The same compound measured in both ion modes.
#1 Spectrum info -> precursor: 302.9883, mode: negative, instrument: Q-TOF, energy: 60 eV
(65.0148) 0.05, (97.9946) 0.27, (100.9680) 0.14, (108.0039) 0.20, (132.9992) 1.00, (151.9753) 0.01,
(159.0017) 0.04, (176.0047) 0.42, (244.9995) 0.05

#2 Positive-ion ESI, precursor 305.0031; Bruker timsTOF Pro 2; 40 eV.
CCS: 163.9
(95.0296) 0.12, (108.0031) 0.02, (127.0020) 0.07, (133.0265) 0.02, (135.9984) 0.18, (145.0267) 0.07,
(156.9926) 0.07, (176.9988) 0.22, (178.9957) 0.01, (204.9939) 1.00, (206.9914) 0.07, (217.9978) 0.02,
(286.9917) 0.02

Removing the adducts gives 303.9956 from 302.9883 as [M-H]-, 303.9958 from 305.0031 as [M+H]+.
- Composition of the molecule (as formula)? C11H7F3N2OS2
- Which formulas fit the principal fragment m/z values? from the [M-H]- precursor, 132.9992 C7H3NS-; 108.0039 C6H4S-; 100.9680 CF3S-; 97.9946 C3H2N2S-
- What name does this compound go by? N-(1,3-thiazol-2-yl)-4-[(trifluoromethyl)sulfanyl]benzamide
- Structure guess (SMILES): O=C(Nc1nccs1)c1ccc(SC(F)(F)F)cc1
